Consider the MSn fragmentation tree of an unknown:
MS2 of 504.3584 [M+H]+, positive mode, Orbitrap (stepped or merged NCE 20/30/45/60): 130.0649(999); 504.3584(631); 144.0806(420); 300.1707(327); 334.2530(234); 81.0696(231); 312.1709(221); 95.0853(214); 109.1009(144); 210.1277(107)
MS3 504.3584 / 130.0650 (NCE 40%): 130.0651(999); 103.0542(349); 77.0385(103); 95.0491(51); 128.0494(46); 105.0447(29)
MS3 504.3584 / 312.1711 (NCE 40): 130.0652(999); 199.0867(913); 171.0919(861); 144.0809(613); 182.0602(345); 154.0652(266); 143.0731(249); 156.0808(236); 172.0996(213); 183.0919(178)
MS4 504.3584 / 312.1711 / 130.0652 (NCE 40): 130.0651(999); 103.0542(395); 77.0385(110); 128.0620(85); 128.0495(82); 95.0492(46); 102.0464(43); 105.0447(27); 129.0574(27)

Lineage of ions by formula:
C32H46N3O2+, minus C23H38N2O2 gives C9H8N+
C32H46N3O2+, minus C14H24 gives C18H22N3O2+, minus C9H14N2O2 gives C9H8N+
Q: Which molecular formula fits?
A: C32H45N3O2
Q: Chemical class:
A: Indoles and derivatives / Pyrroloindoles
Q: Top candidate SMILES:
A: C1CCC(C)(C)C2CCC3(C)C(CC45CC6C(=O)NC(CC(C)C)C(=O)N6C4N3c3ccccc35)C12C
